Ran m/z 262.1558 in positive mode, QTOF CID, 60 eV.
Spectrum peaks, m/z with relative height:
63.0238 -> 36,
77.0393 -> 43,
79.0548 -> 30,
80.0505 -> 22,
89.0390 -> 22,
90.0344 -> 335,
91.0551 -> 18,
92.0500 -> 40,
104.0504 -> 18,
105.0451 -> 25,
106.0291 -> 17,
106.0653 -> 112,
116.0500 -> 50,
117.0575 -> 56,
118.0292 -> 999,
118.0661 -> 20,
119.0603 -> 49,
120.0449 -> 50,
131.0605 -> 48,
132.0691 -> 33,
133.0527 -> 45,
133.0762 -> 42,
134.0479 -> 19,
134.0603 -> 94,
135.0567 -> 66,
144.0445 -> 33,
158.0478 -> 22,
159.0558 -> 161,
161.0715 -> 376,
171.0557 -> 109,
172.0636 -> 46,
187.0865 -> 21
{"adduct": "[M+H]+", "neutral_mass": "261.1477", "precursor_ion": "C14H20N3O2+", "fragments": "171.0557 C10H7N2O+, 161.0715 C9H9N2O+, 159.0558 C9H7N2O+, 135.0567 C7H7N2O+, 120.0449 C7H6NO+, 118.0292 C7H4NO+, 106.0653 C7H8N+, 90.0344 C6H4N+", "formula": "C14H19N3O2", "rdbe": "7", "smiles": "OCCCN1CCN(c2nccc3occc23)CC1"}
